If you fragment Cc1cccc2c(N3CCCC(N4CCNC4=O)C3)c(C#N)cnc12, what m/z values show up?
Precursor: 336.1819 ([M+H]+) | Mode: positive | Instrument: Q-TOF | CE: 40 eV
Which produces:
87.0559	16
99.0557	34
125.0715	7
153.1029	29
169.0764	6
181.0640	25
184.0875	21
195.0895	6
196.0875	76
222.1034	21
233.1080	14
234.1054	8
235.1108	29
250.1346	100
336.1824	7
Collision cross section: 176.7
